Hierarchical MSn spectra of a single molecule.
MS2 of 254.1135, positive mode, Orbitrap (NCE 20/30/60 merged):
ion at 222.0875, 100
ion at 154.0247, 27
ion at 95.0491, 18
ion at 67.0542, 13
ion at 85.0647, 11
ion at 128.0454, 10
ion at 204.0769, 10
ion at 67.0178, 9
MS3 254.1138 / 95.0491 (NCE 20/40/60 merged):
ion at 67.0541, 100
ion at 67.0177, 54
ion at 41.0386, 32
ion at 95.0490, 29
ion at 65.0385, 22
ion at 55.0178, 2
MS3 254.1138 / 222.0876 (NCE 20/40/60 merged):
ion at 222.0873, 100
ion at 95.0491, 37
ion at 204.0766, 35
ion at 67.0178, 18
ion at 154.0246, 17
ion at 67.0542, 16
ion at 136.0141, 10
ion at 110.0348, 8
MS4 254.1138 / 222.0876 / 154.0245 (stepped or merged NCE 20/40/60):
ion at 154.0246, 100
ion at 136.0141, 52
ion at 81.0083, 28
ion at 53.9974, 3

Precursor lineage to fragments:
C11H16N3O4+, minus C5H9N3O3 gives C6H7O+
C11H16N3O4+, minus CH4O gives C10H12N3O3+, minus C5H8 gives C5H4N3O3+
{"adduct": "[M+H]+", "formula": "C11H15N3O4", "name": "5-[2-(1-methoxycyclobutyl)acetamido]-1H-pyrazole-3-carboxylic acid", "smiles": "COC1(CC(=O)Nc2cc(C(=O)O)[nH]n2)CCC1"}
